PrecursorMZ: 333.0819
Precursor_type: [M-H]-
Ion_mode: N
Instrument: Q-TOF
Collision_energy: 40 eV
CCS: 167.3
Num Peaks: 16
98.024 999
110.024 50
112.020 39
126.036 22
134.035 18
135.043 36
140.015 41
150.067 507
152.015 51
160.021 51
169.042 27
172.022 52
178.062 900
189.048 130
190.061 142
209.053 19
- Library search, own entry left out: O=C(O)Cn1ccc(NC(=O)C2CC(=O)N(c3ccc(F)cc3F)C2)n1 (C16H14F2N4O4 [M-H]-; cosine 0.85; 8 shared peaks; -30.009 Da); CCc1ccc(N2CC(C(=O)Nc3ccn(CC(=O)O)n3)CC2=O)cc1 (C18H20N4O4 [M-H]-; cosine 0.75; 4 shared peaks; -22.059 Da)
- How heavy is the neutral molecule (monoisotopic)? 334.0889
- MolecularFormula: C12H13F3N4O4
- Proper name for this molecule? 2-{3-[5-oxo-1-(2,2,2-trifluoroethyl)pyrrolidine-3-amido]-1H-pyrazol-1-yl}acetic acid
- Elucidated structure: O=C(O)Cn1ccc(NC(=O)C2CC(=O)N(CC(F)(F)F)C2)n1
